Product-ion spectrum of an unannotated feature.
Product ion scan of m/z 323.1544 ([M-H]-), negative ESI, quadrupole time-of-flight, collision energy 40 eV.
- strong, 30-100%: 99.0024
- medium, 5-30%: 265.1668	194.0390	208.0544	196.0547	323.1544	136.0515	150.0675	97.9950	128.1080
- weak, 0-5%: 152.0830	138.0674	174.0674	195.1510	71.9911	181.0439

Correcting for [M-H]-, the parent compound comes out at 323.1544 + 1.0073 = 324.1617 Da.
formula_candidates=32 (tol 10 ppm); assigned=C15H24N4O2S; error=-1.0 ppm; rdbe=6
The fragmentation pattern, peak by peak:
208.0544 C9H10N3OS-, loss of C6H13NO
196.0547 C8H10N3OS-, loss of C7H13NO
194.0390 C8H8N3OS-, loss of C7H15NO
150.0675 C7H8N3O-, loss of C8H15NOS
128.1080 C7H14NO-, loss of C8H9N3OS
99.0024 C3H3N2S-, loss of C12H20N2O2
97.9950 C3H2N2S-, loss of C12H21N2O2
Substructures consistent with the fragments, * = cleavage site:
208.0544 *CN1CCCC1C(=O)Nc1nccs1
196.0547 *N1CCCC1C(=O)Nc1nccs1
194.0390 *N1CCCC1C(=O)Nc1nccs1
128.1080 *CC(=O)NC(C)(C)CC
Taken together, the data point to 1-{[(2-methylbutan-2-yl)carbamoyl]methyl}-N-(1,3-thiazol-2-yl)pyrrolidine-2-carboxamide (C15H24N4O2S; N1(CC(=O)NC(C)(C)CC)CCCC1C(=O)Nc1nccs1).
Closely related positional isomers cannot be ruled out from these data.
